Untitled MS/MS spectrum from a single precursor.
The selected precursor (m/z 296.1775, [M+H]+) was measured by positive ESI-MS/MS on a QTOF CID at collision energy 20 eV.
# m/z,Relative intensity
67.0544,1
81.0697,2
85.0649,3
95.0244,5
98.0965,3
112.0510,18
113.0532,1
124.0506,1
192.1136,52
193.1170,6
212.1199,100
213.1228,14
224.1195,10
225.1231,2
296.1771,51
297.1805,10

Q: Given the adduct [M+H]+, what is the neutral mass? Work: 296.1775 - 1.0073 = 295.1702 Da.
Accurate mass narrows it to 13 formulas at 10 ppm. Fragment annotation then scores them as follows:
C8H22FN9S -0.2 ppm, 86%
C16H26NO2P +0.4 ppm, 86%
C15H22FN3O2 +2.1 ppm, 86%
C18H21N3O +6.0 ppm, 86%
C8H19F2N9O +7.3 ppm, 86%
The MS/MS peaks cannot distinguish C15H22FN3O2 from C18H21N3O. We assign C15H22FN3O2 (+2.1 ppm error, RDBE 6).
Breaking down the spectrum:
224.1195 C11H15FN3O+, loss of C4H8O
212.1199 C10H15FN3O+, loss of C5H8O
192.1136 C10H14N3O+, loss of C5H9FO
112.0510 C4H6N3O+, loss of C11H17FO
95.0244 C4H3N2O+, loss of C11H20FNO
Formula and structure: C15H22FN3O2; O=C(NC1CCCCC1F)c1ccnn1C1CCOCC1
